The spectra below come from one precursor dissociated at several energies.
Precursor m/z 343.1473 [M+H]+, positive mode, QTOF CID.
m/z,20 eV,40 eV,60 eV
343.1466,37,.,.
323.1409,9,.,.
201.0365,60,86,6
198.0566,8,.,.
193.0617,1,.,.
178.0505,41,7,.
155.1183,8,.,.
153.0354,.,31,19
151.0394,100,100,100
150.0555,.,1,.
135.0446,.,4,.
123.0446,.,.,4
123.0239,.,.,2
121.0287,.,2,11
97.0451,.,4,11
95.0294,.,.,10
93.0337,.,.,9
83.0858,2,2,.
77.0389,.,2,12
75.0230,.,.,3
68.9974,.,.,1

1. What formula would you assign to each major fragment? 201.0365 C9H7F2O3+, 151.0394 C8H7O3+, 121.0287 C7H5O2+, 77.0389 C6H5+
2. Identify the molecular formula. C16H20F2N2O4
3. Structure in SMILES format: O=C(NCc1cc2c(cc1OC(F)F)OCO2)NC1CCCCC1
